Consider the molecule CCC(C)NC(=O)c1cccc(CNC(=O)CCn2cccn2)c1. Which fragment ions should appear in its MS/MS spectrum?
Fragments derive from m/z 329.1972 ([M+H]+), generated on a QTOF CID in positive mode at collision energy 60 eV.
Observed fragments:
mz = np.array([69.045,77.039,79.054,91.055,106.066,107.050,115.055,116.052,117.057,119.050,134.061,188.072])
RelativeIntensity = np.array([21,13,16,100,59,11,22,10,10,47,46,18])
